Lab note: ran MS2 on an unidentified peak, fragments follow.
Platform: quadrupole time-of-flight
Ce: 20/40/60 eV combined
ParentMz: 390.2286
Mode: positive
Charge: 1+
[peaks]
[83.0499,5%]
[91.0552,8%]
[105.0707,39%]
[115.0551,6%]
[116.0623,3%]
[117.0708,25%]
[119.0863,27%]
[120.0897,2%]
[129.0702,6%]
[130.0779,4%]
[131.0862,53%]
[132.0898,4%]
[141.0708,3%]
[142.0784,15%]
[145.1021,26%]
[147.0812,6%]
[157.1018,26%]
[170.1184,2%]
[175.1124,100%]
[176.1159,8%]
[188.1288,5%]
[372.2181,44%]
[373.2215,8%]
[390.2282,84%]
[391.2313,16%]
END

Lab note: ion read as [M+H]+, so M = 390.2286 - 1.0073 = 389.2213 Da.
We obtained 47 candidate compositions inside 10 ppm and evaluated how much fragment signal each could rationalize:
C23H27N5O -0.6 ppm, 90%
C22H31NO5 +2.8 ppm, 91%
C16H32N5O4P +5.5 ppm, 85%
C23H32FNOS +6.3 ppm, 90%
C15H28FN7O4 +6.8 ppm, 85%
For C22H31NO5, m/z 170.1184 corresponds to C9H16NO2+; C23H27N5O offers no such fragment.
Since C22H31NO5 explains more fragment intensity than any rival, it was chosen (+2.8 ppm, RDBE 8).
Top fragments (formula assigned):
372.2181 C22H30NO4+, loss of water (H2O)
175.1124 C12H15O+, loss of C10H17NO4
157.1018 C12H13+, loss of C10H19NO5
145.1021 C11H13+, loss of C11H19NO5
131.0862 C10H11+, loss of C12H21NO5
119.0863 C9H11+, loss of C13H21NO5
105.0707 C8H9+, loss of C14H23NO5
Record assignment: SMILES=Cc1ccccc1C1(C(=O)NCC(CC2CCOCC2)C(=O)O)CCOCC1; formula=C22H31NO5
